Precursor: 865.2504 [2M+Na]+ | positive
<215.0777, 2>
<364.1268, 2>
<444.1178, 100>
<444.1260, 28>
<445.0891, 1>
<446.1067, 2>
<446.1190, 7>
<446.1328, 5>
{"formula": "C19H23N3O6S", "smiles": "COc1cccc(NC(=O)CN(CC(=O)Nc2cccc(OC)c2)S(C)(=O)=O)c1", "name": "N-(3-methoxyphenyl)-2-(N-{[(3-methoxyphenyl)carbamoyl]methyl}methanesulfonamido)acetamide", "instrument": "Bruker timsTOF Pro 2", "collision_energy": "60 eV", "ccs": "272.0"}
